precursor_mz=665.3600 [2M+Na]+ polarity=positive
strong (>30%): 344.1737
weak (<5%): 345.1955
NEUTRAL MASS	321.1853
FORMULA	C17H24FN3O2
INSTRUMENT	Bruker timsTOF Pro 2
COLLISION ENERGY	stepped 20/40/60 eV
CCS	279.5
